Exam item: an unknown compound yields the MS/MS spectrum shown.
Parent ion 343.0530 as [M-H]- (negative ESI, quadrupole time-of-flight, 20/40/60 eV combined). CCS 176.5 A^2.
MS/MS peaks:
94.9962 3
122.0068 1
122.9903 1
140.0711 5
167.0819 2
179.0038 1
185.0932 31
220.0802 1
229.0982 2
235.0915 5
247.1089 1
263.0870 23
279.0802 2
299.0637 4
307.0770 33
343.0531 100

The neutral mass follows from [M-H]- as 343.0530 + 1.0073 = 344.0603 Da.
Within 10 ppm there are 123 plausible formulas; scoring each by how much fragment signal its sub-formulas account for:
C14H17ClN2O4S +1.5 ppm, 100%
C11H18ClFN2O5S -1.8 ppm, 100%
C9H12ClF3N6O3 -2.5 ppm, 95%
Parsimony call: C14H17ClN2O4S (+1.5 ppm, RDBE 7) beats C11H18ClFN2O5S, which covers the fragments equally but needs more heteroatom kinds.
Sub-formulas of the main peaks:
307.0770 C14H15N2O4S-, loss of hydrogen chloride (ClH)
299.0637 C13H16ClN2O2S-, loss of carbon dioxide (CO2)
263.0870 C13H15N2O2S-, loss of CHClO2
235.0915 C12H15N2OS-, loss of C2HClO3
185.0932 C8H13N2O3-, loss of C6H3ClOS
140.0711 C7H10NO2-, loss of C7H6ClNO2S
94.9962 C5H3S-, loss of C9H13ClN2O4
Parts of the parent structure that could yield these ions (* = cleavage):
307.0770 *c1ccc(CC(=O)NC2CCCCN(CC(=O)O)C2=O)s1
299.0637 *CN1CCCCC(NC(=O)Cc2ccc(Cl)s2)C1=O
263.0870 *CN1CCCCC(NC(=O)Cc2ccc(*)s2)C1=O
185.0932 *NC1CCCCN(CC(=O)O)C1=O
With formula C14H17ClN2O4S, the structure that explains the spectrum is O=C(O)CN1CCCCC(NC(=O)Cc2ccc(Cl)s2)C1=O.
